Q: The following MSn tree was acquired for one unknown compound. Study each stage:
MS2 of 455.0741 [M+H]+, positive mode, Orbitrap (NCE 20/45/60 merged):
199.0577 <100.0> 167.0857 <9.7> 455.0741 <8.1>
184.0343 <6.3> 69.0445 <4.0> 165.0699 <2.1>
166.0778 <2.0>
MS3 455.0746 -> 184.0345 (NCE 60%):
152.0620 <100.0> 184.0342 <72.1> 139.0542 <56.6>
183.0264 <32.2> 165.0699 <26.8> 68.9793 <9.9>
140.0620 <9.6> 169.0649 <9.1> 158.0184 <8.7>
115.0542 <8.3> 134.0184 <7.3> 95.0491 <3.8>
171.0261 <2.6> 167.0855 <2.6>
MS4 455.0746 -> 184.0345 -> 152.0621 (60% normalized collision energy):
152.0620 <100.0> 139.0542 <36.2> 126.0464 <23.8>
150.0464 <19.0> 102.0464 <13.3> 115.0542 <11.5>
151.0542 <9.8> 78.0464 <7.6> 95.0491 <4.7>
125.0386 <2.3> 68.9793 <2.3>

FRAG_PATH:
C24H21Cl2N2OS+ -(C12H13Cl2N2O)-> C12H8S+ -(S)-> C12H8+
{"formula": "C24H20Cl2N2OS", "class": "Aryl thioethers", "name": "Fenticonazole", "smiles": "c1(Cl)ccc(C(Cn2ccnc2)OCc2ccc(Sc3ccccc3)cc2)c(Cl)c1"}
